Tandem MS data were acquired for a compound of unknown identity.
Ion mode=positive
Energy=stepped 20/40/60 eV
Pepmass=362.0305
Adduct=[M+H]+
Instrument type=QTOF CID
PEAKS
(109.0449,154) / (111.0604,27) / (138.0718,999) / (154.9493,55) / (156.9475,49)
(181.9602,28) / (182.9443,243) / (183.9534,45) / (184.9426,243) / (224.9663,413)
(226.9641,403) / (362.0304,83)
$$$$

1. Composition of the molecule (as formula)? C16H13BrFN3O
2. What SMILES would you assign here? c1cccc(-c2nnc(CNc3cc(F)ccc3C)o2)c1Br
